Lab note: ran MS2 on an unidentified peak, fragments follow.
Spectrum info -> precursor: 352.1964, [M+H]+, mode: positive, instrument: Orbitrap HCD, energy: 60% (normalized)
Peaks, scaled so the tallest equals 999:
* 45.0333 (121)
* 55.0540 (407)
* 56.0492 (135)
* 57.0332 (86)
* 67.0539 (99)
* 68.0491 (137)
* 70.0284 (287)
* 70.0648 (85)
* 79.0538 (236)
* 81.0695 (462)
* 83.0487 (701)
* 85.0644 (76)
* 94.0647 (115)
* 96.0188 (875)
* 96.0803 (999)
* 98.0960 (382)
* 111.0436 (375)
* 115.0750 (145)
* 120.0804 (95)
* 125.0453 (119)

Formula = C16H25N5O4
Smiles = c1(C(=O)N2CCC(NC(=O)C3(OC)CCCOC3)CC2C)cn[nH]n1
